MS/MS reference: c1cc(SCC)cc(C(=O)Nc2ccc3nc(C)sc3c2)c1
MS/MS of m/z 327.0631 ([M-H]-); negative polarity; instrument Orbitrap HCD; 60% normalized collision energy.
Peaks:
108.003 100 = C6H4S-, 110.990 12, 123.998 15, 189.012 6 = C9H5N2OS-, 297.015 9 = C15H9N2OS2-, 298.023 5 = C15H10N2OS2-
